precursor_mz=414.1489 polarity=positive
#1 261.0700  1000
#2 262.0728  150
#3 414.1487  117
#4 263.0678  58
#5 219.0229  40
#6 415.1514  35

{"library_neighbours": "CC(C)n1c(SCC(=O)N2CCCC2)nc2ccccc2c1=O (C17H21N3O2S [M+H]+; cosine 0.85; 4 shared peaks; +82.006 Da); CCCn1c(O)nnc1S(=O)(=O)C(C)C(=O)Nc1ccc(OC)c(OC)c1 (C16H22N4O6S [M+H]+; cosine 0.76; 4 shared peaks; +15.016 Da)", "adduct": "[M+H]+", "candidate_formulas": "C21H23N3O4S (+1.7 ppm), C24H22F3NS (-2.1 ppm), C19H26ClFN3O2P (-4.6 ppm), C14H25F5NO5P (+6.2 ppm); 159 CHNOPSFCl formulas within 10 ppm", "formula": "C21H23N3O4S", "precursor_ion": "C21H24N3O4S+", "smiles": "CCCn1c(SCC(=O)Nc2ccc(OC)c(OC)c2)nc2ccccc2c1=O", "instrument": "Bruker timsTOF Pro 2", "collision_energy": "20 eV", "ccs": "201.8"}
